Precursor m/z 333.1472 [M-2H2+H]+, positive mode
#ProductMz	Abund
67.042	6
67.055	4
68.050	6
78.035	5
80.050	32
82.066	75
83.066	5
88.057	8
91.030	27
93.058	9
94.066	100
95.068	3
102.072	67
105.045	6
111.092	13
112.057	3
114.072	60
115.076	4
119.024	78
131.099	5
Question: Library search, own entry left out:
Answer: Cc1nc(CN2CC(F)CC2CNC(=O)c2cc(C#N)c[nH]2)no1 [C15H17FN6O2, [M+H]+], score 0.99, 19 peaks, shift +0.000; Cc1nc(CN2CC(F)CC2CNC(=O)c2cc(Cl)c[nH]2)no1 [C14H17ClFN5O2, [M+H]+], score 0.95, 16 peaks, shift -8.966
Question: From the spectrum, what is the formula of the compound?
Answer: C18H20N6O
Question: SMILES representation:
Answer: Cc1cc(-n2cncn2)ccc1C(=O)N1CCCC(c2ccn[nH]2)C1
Question: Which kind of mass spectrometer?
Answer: Bruker timsTOF Pro 2
Question: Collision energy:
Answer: 60 eV
Question: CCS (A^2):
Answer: 181.7
